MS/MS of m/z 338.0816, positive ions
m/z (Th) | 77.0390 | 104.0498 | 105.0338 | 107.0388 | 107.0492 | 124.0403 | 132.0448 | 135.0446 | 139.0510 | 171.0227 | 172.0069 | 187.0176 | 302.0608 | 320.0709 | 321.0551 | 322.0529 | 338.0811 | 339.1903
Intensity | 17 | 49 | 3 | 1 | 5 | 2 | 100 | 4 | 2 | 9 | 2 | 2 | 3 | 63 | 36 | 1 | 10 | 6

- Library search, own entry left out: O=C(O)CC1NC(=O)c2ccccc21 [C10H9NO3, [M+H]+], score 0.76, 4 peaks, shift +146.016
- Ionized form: [M+H]+
- Monoisotopic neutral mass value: 337.0732
- Possible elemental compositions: C14H15N3O5S (+3.2 ppm), C12H17F2N3O2S2 (+3.9 ppm), C8H13F5N5O2P (+4.8 ppm), C8H20ClN3O7S (+9.7 ppm); 92 CHNOPSFCl formulas within 10 ppm
- Predicted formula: C14H15N3O5S
- Write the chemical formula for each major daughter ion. 321.0551 C14H13N2O5S+; 320.0709 C14H14N3O4S+; 135.0446 C8H7O2+; 132.0448 C8H6NO+; 107.0492 C7H7O+; 104.0498 C7H6N+; 77.0390 C6H5+
- Indicative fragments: 105.0338 = benzoyl; 77.0390 = phenyl
- Structural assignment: Cn1cc(S(=O)(=O)NCc2ccc(C(=O)O)cc2)cc1C(N)=O
- Instrument: Bruker timsTOF Pro 2
- CE: 20/40/60 eV combined
